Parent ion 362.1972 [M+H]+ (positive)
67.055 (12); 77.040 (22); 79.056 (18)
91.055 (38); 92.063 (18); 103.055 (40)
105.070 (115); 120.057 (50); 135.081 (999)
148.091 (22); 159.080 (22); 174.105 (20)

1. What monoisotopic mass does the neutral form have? 361.1889
2. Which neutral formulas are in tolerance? C20H27NO5 (+2.8 ppm), C13H24FN7O4 (+7.0 ppm), C11H26F3N7OS (+7.6 ppm); 40 CHNOPSFCl formulas within 10 ppm
3. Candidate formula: C20H27NO5
4. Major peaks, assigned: 135.081 C9H11O+, 120.057 C8H8O+, 105.070 C8H9+, 103.055 C8H7+, 91.055 C7H7+
5. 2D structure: COc1cc(C2(C(=O)N3CCOC(CC(=O)O)C3)CCCC2)ccc1C
6. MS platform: Bruker timsTOF Pro 2
7. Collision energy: 60 eV
8. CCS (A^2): 183.4
